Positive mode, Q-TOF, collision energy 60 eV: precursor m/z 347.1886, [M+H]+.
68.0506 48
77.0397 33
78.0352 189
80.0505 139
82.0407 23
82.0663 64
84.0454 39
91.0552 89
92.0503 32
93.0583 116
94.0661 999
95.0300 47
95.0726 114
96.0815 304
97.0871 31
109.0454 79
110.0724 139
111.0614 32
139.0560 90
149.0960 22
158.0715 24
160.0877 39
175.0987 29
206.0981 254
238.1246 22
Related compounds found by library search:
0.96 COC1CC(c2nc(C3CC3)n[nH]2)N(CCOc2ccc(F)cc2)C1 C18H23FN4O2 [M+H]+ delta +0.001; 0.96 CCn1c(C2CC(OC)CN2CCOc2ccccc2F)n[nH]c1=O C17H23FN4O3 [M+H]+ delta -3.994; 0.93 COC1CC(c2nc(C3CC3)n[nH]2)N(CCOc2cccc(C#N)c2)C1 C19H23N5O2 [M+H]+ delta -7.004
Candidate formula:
C18H23FN4O2
Diagnostic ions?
109.0454 = fluorobenzyl
2D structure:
COC1CC(c2nc(C3CC3)n[nH]2)N(CCOc2ccccc2F)C1
Identify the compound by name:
3-cyclopropyl-5-[(2S,4R)-1-[2-(2-fluorophenoxy)ethyl]-4-methoxypyrrolidin-2-yl]-1H-1,2,4-triazole
